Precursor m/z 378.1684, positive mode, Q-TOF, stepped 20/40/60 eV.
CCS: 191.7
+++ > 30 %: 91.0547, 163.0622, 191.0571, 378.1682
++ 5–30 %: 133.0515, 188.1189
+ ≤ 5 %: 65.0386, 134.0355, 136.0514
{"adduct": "[M+H]+", "neutral_mass": "377.1600", "formula": "C19H19N7O2", "fragments": "191.0571 C8H7N4O2+, 163.0622 C7H7N4O+, 91.0547 C7H7+", "diagnostic_ions": "91.0547 = benzyl/tropylium", "rdbe": "14", "groups": "amide, benzene ring, pyrazole, pyrimidine", "smiles": "Cc1cc(NC(=O)Cn2cnc3c(cnn3C)c2=O)n(Cc2ccccc2)n1", "name": "N-(1-benzyl-3-methyl-1H-pyrazol-5-yl)-2-{1-methyl-4-oxo-1H,4H,5H-pyrazolo[3,4-d]pyrimidin-5-yl}acetamide"}
